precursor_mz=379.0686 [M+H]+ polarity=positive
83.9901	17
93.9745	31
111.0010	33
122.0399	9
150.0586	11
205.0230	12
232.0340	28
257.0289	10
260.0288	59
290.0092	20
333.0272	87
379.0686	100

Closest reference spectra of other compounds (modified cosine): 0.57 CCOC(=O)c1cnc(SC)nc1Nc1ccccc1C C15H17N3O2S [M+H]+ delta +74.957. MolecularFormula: C16H15FN4O2S2. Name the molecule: ethyl 5-amino-4-(4-fluoroanilino)-2-(methylsulfanyl)thieno[2,3-d]pyrimidine-6-carboxylate. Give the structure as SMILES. CCOC(=O)c1sc2nc(SC)nc(Nc3ccc(F)cc3)c2c1N. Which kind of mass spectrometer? Orbitrap ID-X, MSn scans merged into one pseudo-MS2. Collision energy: merged NCE 20/40/45/60.
